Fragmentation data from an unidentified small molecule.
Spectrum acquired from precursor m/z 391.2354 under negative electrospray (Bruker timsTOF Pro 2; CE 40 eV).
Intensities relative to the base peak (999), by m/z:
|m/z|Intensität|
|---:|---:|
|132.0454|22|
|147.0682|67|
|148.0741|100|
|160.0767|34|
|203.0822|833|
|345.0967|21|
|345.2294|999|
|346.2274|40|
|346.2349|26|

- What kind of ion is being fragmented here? [M+HCOO]-
- Formula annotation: C19H30N4O2
- Elucidated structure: CC(=O)Nc1ccc(CCNC(=O)N2CCN(CC(C)C)CC2)cc1
